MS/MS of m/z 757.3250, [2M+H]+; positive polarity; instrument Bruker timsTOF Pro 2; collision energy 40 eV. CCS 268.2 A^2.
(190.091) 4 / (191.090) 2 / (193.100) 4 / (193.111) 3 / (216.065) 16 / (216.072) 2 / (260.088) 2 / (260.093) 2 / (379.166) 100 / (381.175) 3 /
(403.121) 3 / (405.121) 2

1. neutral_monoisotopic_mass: 378.1580
2. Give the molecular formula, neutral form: C22H22N2O4
3. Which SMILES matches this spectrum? O=C(c1ccc(CN2C(=O)CCC2=O)cc1)N1CCOC(c2ccccc2)C1
